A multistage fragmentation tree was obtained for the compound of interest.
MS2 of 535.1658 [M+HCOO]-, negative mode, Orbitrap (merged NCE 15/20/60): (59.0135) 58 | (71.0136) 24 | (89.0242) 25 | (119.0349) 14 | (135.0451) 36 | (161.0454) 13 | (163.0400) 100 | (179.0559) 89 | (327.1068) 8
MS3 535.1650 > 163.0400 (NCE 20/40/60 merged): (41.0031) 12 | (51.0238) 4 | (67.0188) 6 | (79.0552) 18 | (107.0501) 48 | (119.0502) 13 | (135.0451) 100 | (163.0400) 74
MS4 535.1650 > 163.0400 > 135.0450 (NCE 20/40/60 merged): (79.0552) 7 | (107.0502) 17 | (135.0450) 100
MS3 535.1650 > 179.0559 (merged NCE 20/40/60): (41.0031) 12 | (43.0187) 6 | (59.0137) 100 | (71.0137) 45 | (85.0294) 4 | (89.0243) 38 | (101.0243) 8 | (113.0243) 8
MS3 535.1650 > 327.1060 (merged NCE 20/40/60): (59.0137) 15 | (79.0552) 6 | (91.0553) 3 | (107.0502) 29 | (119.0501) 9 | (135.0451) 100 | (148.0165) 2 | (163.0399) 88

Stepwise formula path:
C22H31O15- -(C13H24O12)-> C9H7O3- -(CO)-> C8H7O2-
C22H31O15- -(C16H20O9)-> C6H11O6-
C22H31O15- -(C7H12O7)-> C15H19O8-
formula	C21H30O13
class	Terpene glycosides
np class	Terpenoids > Monoterpenoids > Iridoids monoterpenoids
name	Teucardoside
smiles	CC1=CC(=O)C2(OC3OC(C)C(O)C(O)C3O)C=COC(OC3OC(CO)C(O)C(O)C3O)C12
reported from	Teucrium polium, Teucrium hircanicum, among others
